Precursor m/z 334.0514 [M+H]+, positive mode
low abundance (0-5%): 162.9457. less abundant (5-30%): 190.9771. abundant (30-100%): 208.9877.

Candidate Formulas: C13H16ClNO5S (+1.1 ppm), C19H8FNO4 (+1.2 ppm), C16H13Cl2N3O (+1.7 ppm), C17H10F3NOS (+1.8 ppm), C9H9F2N7O3S (-4.3 ppm); 43 CHNOPSFCl formulas within 5 ppm
Formula: C16H13Cl2N3O
Fragments: 190.9771 C6H5Cl2N2O+
Smiles: CCn1nc(C(=O)Nc2cccc3ccccc23)c(Cl)c1Cl
Instrument: Orbitrap ID-X
Collision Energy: NCE 30%
